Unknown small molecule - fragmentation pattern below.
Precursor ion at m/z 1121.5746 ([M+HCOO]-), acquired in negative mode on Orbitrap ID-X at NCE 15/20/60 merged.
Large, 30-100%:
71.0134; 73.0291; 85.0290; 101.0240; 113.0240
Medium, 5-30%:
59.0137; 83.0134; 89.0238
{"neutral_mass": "1076.5767", "precursor_ion": "C54H89O24-", "formula": "C53H88O22", "name": "ardisicrenoside A", "smiles": "CC1OC(OC2C(OC3COC(OC4CCC5(C)C(CCC6(C)C5CCC57OCC8(CCC(C)(CO)CC85)C(O)CC67C)C4(C)C)C(OC4OC(CO)C(O)C(O)C4O)C3O)OC(CO)C(O)C2O)C(O)C(O)C1O"}
